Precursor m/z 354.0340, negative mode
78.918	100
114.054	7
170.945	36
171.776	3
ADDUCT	[M-H]-
FORMULA	C15H18BrNO4
FRAGMENTS	170.945 C6H4BrO-; 78.918 Br-
RDBE	7
SMILES	O=C(O)C1CCN(C(=O)CCCOc2ccccc2Br)C1
NAME	1-[4-(2-bromophenoxy)butanoyl]pyrrolidine-3-carboxylic acid
INSTRUMENT	Bruker timsTOF Pro 2
COLLISION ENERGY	60 eV
CCS	247.4
